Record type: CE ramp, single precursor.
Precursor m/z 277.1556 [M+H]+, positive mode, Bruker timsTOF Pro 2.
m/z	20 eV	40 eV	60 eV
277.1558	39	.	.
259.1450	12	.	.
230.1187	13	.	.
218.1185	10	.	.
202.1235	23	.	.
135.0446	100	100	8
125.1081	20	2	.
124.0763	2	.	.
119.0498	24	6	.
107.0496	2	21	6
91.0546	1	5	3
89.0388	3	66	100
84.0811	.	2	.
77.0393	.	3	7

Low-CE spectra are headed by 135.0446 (C8H7O2+); high-CE spectra are headed by 89.0388 (C7H5+).
Which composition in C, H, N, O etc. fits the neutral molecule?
C15H20N2O3
Resolved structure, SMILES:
C(=O)(NC)C1(C)CCN(C(=O)c2cccc(CO)c2)C1
What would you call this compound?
1-[3-(hydroxymethyl)benzoyl]-N,3-dimethylpyrrolidine-3-carboxamide
